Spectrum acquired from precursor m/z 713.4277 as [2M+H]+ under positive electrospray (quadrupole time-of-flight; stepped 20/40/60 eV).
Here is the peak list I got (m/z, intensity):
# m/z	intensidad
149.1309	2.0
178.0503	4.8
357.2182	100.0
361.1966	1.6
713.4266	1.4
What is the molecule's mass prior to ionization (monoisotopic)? 356.2100. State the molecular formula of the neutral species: C21H28N2O3. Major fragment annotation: 357.2182 C21H29N2O3+, 178.0503 C9H8NO3+. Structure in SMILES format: CN(CC12CC3CC(CC(C3)C1)C2)C(=O)c1ccc(OCC(N)=O)cc1.
